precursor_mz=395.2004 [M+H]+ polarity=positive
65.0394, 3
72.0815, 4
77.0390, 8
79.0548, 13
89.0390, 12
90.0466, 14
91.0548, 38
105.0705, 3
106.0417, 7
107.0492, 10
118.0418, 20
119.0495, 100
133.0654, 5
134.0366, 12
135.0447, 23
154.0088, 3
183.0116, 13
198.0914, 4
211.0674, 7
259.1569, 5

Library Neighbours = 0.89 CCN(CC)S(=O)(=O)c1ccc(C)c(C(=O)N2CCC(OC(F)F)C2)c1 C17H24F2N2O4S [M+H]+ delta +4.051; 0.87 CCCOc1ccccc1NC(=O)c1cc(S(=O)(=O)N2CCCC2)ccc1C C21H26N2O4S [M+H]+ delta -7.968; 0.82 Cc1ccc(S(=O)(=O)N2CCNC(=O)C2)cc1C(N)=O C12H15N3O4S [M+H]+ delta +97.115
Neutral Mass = 394.1926
Candidate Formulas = C20H30N2O4S (+1.3 ppm), C23H29F3S (-2.7 ppm), C15H28F2N6O2S (-7.9 ppm); 86 CHNOPSFCl formulas within 10 ppm
Formula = C20H30N2O4S
Diagnostic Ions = 77.0390 = phenyl
Name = N,N-diethyl-4-methyl-3-{7-oxa-2-azaspiro[4.5]decane-2-carbonyl}benzene-1-sulfonamide
Smiles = CCN(CC)S(=O)(=O)c1ccc(C)c(C(=O)N2CCC3(CCCOC3)C2)c1
Instrument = Bruker timsTOF Pro 2
Collision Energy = 60 eV
Ccs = 197.8
